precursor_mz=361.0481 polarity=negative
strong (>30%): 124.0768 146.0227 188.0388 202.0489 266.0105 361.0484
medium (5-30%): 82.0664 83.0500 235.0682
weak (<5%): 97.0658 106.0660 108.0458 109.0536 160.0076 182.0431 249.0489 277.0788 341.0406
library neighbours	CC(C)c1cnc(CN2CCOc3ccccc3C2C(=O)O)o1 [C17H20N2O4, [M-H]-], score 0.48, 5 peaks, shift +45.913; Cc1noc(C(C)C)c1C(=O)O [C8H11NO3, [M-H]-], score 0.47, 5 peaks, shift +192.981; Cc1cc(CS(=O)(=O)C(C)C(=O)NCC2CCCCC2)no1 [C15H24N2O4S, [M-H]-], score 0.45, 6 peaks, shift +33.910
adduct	[M-H]-
formula	C14H13F3N2O4S
fragments	266.0105 C9H7F3NO3S-, 202.0489 C9H7F3NO-, 188.0388 C7H10NO3S-, 146.0227 C6H3F3N-
smiles	Cc1cc(CS(=O)(=O)C(C)C(=O)Nc2ccc(F)c(F)c2F)no1
instrument	Bruker timsTOF Pro 2
collision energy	20 eV
ccs	173.6
